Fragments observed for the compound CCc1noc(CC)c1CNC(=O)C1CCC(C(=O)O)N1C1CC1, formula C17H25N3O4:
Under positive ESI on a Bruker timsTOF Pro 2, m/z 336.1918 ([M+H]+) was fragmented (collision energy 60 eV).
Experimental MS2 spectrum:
m/z 108.0811 100 | 68.0496 65 | 154.0867 51 | 80.0497 45 | 110.0971 41 | 110.0605 30 | 82.0651 29 | 126.0907 16 | 81.0699 15 | 93.0573 14 | 94.0644 12 | 70.0651 10 | 67.0417 8 | 106.0641 5 | 79.0535 4 | 91.0550 4.
Collision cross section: 183.9
